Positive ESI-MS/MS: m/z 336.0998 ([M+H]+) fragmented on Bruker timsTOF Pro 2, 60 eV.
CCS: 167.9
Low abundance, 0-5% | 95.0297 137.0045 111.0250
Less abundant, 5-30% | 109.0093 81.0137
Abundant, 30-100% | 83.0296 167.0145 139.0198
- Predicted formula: C15H14FN3O5
- What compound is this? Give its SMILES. n1nc(C2CN(C(=O)c3c(F)ccc4c3OCO4)CCO2)oc1C
- Substance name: 4-(5-fluoro-1,3-dioxaindane-4-carbonyl)-2-(5-methyl-1,3,4-oxadiazol-2-yl)morpholine
